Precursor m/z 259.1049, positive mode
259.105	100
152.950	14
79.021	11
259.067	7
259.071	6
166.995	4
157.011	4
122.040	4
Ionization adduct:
[M+Na]+
Possible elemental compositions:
C10H18F2N2S (-0.8 ppm), C12H16N2O3 (-1.7 ppm), C7H17ClN6O (+1.9 ppm), C6H17N6O2P (+2.6 ppm)
Suggest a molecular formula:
C12H16N2O3
Which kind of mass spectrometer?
Orbitrap ID-X
Which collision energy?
NCE 20/30/60 merged
